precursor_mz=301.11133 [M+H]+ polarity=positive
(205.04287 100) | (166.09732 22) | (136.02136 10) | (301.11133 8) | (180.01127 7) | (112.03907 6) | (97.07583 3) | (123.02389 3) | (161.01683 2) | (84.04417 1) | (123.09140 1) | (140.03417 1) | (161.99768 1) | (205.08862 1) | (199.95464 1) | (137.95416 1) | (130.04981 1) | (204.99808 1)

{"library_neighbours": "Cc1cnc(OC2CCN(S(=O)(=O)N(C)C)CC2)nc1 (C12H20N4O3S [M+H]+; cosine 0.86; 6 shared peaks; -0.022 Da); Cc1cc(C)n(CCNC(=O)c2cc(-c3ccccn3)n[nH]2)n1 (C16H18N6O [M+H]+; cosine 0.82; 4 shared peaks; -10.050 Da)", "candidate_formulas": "C15H16N4OS (-1.4 ppm), C15H22ClO2P (-1.8 ppm), C12H14F2N4O3 (+2.2 ppm), C7H18ClFN8S (-2.4 ppm), C16H17N2O2P (+4.3 ppm); 18 CHNOPSFCl formulas within 5 ppm", "formula": "C15H16N4OS", "smiles": "Cc1cc(C)n(CCNC(=O)c2nc3ccccc3s2)n1", "instrument": "Orbitrap ID-X", "collision_energy": "30% (normalized)"}
